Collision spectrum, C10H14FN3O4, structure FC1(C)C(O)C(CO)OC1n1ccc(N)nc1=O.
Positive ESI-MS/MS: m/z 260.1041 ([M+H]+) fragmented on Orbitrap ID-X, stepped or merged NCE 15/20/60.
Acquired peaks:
45.0335;0.02 C2H5O+, 69.0446;0.04 C3H5N2+, 95.0239;0.11 C4H3N2O+, 112.0504;1.00 C4H6N3O+, 260.1050;0.04 C10H15FN3O4+
